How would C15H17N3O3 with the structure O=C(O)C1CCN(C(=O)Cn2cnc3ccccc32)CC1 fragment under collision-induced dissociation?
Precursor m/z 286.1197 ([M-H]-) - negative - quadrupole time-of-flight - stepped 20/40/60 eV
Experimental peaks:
strong (>30%): 128.0705 [C6H10NO2-] 286.1198 [C15H16N3O3-]
medium (5-30%): 102.0337 [C7H4N-] 117.0462 [C7H5N2-] 129.0463 [C8H5N2-] 131.0607 [C8H7N2-] 157.0409 [C9H5N2O-] 242.1272
